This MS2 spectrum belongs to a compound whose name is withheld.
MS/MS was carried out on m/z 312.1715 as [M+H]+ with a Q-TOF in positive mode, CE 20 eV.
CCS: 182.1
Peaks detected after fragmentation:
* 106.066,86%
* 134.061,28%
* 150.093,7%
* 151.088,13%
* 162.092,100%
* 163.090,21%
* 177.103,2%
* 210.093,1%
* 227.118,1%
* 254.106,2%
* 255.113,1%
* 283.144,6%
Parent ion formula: C18H22N3O2+. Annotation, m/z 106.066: C7H8N+. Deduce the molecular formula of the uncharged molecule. C18H21N3O2. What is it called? 3-cyclopropyl-N-{[4-(ethylcarbamoyl)phenyl]methyl}-1H-pyrrole-2-carboxamide. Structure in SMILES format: CCNC(=O)c1ccc(CNC(=O)c2[nH]ccc2C2CC2)cc1.
